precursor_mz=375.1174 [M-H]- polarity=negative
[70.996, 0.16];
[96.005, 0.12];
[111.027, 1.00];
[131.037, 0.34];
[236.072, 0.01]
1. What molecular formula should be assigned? C22H20N2O2S
2. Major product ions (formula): 131.037 C8H5NO-, 111.027 C6H7S-, 96.005 C5H4S-
3. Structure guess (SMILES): Cc1cc(C(=O)Nc2ccccc2COc2ccc(CC#N)cc2)sc1C
4. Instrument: Bruker timsTOF Pro 2
5. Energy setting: 60 eV
6. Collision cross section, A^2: 203.3
